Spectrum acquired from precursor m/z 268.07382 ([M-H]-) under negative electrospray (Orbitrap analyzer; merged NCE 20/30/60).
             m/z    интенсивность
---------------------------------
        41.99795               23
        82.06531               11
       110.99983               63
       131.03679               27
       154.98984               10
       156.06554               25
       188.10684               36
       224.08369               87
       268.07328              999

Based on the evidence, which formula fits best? C13H16ClNO3. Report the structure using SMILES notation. O=C(NC(CC(C)C)C(=O)O)c1ccccc1Cl.
